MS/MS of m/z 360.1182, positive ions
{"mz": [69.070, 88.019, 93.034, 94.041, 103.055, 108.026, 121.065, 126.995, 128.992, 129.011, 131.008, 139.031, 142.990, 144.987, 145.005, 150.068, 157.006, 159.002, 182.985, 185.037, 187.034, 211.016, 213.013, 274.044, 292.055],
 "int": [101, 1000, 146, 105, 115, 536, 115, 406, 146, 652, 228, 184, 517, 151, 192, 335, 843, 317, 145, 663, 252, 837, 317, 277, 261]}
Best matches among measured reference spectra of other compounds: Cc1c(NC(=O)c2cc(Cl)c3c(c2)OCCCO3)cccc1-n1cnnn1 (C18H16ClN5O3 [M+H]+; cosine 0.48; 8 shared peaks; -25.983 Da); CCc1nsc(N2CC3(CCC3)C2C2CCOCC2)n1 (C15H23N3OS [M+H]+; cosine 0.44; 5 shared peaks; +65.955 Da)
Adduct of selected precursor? [M+H]+
Which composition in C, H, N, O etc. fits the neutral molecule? C17H20ClF2NO3
Resolved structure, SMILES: O=C(c1cc(Cl)c2c(c1)OCCCO2)N(CC(F)F)CC1CCC1
MS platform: Bruker timsTOF Pro 2
Collision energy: 40 eV
CCS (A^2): 181.9
